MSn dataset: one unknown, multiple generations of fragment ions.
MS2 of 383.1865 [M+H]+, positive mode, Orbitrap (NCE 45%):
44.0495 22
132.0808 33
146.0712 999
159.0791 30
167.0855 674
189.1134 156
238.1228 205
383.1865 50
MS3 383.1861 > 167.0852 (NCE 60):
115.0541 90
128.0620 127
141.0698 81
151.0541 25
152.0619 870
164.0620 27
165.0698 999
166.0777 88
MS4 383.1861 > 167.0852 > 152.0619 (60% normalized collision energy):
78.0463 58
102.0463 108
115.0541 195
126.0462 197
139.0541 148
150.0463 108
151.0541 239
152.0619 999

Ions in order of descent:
C24H23N4O+ -(C11H12N4O)-> C13H11+ -(CH3)-> C12H8+
1. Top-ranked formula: C24H22N4O
2. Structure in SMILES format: O=C(NCCn1cc(-c2cccnc2)cn1)C(c1ccccc1)c1ccccc1
